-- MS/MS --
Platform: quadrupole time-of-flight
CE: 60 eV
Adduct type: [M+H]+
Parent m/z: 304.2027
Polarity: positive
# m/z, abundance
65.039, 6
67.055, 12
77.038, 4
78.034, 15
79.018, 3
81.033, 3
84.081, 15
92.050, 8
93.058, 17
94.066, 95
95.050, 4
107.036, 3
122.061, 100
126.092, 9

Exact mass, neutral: 303.1947. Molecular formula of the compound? C17H25N3O2. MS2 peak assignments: 126.092 C7H12NO+; 122.061 C7H8NO+; 94.066 C6H8N+; 93.058 C6H7N+; 92.050 C6H6N+; 84.081 C5H10N+; 78.034 C5H4N+; 67.055 C5H7+. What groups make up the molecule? amide; methoxy; tertiary amine; pyridine; pyrrolidine. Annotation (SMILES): O=C(C)N(CC1CCCN1Cc1ccc(OC)nc1)C1CC1.
